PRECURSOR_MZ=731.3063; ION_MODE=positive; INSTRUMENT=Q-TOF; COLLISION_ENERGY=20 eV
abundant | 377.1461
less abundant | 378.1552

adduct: [2M+Na]+
formula: C20H22N2O4
